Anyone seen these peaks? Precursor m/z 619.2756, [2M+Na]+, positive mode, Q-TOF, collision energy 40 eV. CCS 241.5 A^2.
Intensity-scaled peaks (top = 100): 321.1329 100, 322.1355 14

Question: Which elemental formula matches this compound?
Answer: C16H18N4O2
Question: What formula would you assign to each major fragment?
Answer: 321.1329 C16H18N4NaO2+
